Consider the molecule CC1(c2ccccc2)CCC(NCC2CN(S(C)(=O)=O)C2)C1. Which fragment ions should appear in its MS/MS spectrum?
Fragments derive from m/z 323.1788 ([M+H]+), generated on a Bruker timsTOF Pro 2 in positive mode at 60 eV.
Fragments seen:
| m/z | rel. int. | ion |
|---|---|---|
| 77.039 | 2 | C6H5+ |
| 79.055 | 6 | C6H7+ |
| 81.071 | 9 | C6H9+ |
| 91.055 | 100 | C7H7+ |
| 105.071 | 11 | C8H9+ |
| 115.055 | 19 | C9H7+ |
| 117.071 | 26 | C9H9+ |
Ion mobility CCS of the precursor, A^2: 179.7
